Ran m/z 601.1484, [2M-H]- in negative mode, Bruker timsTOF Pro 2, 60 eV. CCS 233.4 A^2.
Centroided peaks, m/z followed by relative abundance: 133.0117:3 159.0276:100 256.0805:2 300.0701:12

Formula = C16H15NO3S
Smiles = O=C(O)C1CCN(C(=O)c2sccc2-c2ccccc2)C1
Name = 1-(3-phenylthiophene-2-carbonyl)pyrrolidine-3-carboxylic acid
